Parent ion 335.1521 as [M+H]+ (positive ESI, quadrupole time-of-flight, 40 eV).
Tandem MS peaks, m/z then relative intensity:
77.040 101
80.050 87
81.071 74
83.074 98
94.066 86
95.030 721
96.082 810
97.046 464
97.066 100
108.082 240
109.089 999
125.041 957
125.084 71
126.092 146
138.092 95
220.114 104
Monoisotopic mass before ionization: 334.1441. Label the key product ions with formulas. 220.114 C13H15FNO+; 126.092 C7H12NO+; 125.041 C7H6FO+; 97.066 C6H9O+; 97.046 C6H6F+; 96.082 C6H10N+; 95.030 C6H4F+; 83.074 C5H9N+. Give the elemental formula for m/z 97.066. C6H9O+. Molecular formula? C16H19FN4O3. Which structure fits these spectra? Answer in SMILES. O=C(COc1cccc(F)c1)N1CCCC(O)(Cn2ccnn2)C1.
